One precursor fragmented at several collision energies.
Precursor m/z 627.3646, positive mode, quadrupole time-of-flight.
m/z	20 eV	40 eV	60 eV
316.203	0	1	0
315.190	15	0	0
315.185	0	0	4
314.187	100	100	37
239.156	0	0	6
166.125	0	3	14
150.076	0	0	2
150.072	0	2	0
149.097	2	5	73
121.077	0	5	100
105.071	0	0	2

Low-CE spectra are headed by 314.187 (C18H24N3O2+); high-CE spectra are headed by 121.077 (C7H9N2+).
1. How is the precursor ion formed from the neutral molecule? [2M+H]+
2. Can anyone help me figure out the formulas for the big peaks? 314.187 C18H24N3O2+, 149.097 C10H13O+, 121.077 C7H9N2+
3. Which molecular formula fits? C18H23N3O2
4. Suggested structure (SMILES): Cc1cc(CCNC(=O)C2CCCc3[nH]ncc32)cc(C)c1O
